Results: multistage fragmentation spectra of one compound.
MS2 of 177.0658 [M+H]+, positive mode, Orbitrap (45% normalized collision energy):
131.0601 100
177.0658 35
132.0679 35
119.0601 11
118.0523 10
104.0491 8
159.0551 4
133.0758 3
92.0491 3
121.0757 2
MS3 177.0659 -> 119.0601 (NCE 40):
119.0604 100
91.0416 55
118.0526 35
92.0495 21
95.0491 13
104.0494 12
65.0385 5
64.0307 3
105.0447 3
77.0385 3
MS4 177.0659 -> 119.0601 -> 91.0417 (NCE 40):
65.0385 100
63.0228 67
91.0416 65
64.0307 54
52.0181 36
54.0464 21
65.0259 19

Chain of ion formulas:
C9H9N2O2+ -(C2H2O2)-> C7H7N2+ -(CH2N)-> C6H5N+
FORMULA: C9H8N2O2
SMILES: c12ccccc1ncn2CC(=O)O
